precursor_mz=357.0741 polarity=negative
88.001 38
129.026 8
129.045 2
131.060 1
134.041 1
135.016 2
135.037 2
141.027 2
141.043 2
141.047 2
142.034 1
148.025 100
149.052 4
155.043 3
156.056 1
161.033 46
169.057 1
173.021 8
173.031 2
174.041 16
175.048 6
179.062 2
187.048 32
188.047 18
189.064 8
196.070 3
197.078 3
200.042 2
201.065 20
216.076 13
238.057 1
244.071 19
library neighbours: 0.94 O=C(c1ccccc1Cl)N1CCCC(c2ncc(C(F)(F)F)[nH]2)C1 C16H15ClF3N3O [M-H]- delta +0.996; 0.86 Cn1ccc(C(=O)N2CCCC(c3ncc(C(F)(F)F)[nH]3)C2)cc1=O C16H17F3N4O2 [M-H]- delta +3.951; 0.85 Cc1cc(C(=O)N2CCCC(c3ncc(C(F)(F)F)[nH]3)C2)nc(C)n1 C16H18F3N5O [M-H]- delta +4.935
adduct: [M-H]-
formula: C15H14ClF3N4O
precursor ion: C15H13ClF3N4O-
groups: amide; pyridine; piperidine; imidazole; trifluoromethyl; aryl chloride
smiles: c1cncc(Cl)c1C(=O)N1CCCC(c2ncc(C(F)(F)F)[nH]2)C1
name: 3-chloro-4-{3-[5-(trifluoromethyl)-1H-imidazol-2-yl]piperidine-1-carbonyl}pyridine
instrument: Bruker timsTOF Pro 2
collision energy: 60 eV
ccs: 172.1
